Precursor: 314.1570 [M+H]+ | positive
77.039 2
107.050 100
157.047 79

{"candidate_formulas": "C11H27N3O3S2 (+1.1 ppm), C16H21F2NO3 (+2.5 ppm), C14H23F4NS (+3.2 ppm), C14H18F3N5 (-5.5 ppm), C10H22F2N5O2P (+5.8 ppm); 28 CHNOPSFCl formulas within 10 ppm", "formula": "C16H21F2NO3", "diagnostic_ions": "107.050 = hydroxybenzyl", "smiles": "FC(F)Oc1ccc(CN2CCOC3(CCOCC3)C2)cc1", "name": "4-{[4-(difluoromethoxy)phenyl]methyl}-1,9-dioxa-4-azaspiro[5.5]undecane", "instrument": "Bruker timsTOF Pro 2", "collision_energy": "40 eV", "ccs": "173.0"}
